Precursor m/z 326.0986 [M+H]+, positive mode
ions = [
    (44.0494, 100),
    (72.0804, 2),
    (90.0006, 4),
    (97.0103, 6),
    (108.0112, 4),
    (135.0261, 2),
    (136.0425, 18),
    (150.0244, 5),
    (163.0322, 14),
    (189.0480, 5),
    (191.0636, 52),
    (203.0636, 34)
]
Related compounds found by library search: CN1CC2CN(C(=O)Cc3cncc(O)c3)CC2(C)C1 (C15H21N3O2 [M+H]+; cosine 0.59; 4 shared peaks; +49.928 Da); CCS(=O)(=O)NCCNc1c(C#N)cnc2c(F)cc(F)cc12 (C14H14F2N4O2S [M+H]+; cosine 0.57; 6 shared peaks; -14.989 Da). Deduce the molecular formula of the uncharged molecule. C14H19N3O2S2. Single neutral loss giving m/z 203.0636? C3H9NO2S. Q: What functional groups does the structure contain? sulfonamide, thiophene, pyrazole. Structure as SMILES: c1cc(-c2cc(C3CC3)n(CCNS(=O)(=O)CC)n2)cs1. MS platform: Orbitrap ID-X. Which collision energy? 60% (normalized).
